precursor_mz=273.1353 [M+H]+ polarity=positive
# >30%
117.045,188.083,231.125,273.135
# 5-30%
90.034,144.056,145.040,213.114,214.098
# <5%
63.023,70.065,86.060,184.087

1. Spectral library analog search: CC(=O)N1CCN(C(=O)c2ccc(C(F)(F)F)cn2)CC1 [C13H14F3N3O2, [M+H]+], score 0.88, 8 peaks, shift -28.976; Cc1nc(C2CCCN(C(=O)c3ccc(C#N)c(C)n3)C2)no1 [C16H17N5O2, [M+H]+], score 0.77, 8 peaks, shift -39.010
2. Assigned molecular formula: C14H16N4O2
3. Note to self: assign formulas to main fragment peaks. 231.125 C12H15N4O+, 214.098 C12H12N3O+, 213.114 C12H13N4+, 188.083 C10H10N3O+, 145.040 C8H5N2O+, 144.056 C8H6N3+, 117.045 C7H5N2+, 90.034 C6H4N+
4. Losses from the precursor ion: C2H2O (ketene) to 231.125
5. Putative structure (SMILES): CC(=O)N1CCN(C(=O)c2ccc(C#N)c(C)n2)CC1
6. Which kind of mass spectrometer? Bruker timsTOF Pro 2
7. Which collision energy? stepped 20/40/60 eV
8. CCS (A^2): 158.3
